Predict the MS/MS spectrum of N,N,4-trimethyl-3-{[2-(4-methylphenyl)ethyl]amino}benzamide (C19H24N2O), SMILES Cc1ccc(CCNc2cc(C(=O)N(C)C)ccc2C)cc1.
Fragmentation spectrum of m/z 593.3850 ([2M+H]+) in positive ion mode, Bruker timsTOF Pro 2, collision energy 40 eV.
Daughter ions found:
HIGH (30-100%): m/z 297.1963
MID (5-30%): m/z 119.0858 [C9H11+]	252.1394 [C17H18NO+]	72.0439 [C3H6NO+]
LOW (0-5%): m/z 253.1384	179.1198 [C10H15N2O+]
CCS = 247.4
